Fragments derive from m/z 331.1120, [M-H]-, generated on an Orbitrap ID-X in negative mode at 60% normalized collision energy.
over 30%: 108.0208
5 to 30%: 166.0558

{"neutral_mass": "332.1195", "formula": "C17H20N2O3S", "rdbe": "9", "smiles": "COc1ccc(OCC(=O)Nc2nc3c(s2)CC(C)CC3)cc1"}
